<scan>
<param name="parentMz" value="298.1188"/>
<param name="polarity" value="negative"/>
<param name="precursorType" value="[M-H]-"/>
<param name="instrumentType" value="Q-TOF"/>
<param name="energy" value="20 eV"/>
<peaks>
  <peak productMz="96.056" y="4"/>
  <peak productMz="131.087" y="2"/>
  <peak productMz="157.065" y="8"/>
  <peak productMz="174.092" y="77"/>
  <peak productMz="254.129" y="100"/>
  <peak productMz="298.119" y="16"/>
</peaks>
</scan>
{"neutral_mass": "299.1270", "precursor_ion": "C16H16N3O3-", "fragments": "254.129 C15H16N3O-; 174.092 C11H12NO-; 157.065 C11H9O-; 96.056 C4H6N3-", "neutral_losses": "CO2 (carbon dioxide) to 254.129", "formula": "C16H17N3O3", "rdbe": "10", "groups": "carboxylic acid; amide; benzene ring; pyrazole", "smiles": "C(=O)(Nc1ccn(CC(=O)O)n1)C1CC1c1ccccc1C"}
